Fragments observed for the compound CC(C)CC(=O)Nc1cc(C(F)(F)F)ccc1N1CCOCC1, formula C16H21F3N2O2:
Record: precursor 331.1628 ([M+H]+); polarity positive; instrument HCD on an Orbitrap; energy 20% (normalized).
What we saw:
major [> 30 %] | 331.1624 [C16H22F3N2O2+], 85.0645 [C5H9O+]
moderate [5–30 %] | 57.0697 [C4H9+], 247.1051 [C11H14F3N2O+]
minor [≤ 5 %] | 222.1097, 313.1520 [C16H20F3N2O+]
